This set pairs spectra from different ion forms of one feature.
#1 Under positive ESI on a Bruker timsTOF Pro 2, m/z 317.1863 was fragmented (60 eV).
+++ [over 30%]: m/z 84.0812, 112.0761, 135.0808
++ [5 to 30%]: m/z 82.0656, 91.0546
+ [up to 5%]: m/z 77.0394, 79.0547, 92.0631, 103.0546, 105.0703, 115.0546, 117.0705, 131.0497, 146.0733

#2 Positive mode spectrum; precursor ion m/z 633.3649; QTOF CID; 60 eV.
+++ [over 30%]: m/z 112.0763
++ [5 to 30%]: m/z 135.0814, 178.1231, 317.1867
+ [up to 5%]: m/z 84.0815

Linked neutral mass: 316.1790 from 317.1863 as [M+H]+; 316.1788 from 633.3649 as [2M+H]+
Formula	C18H24N2O3
Fragments	from the [2M+H]+ precursor, 317.1867 C18H25N2O3+, 178.1231 C11H16NO+, 135.0814 C9H11O+, 112.0763 C6H10NO+, 84.0815 C5H10N+
Smiles	COc1ccc2c(c1)N(C(=O)C1CCCC(=O)N1C)CCCC2
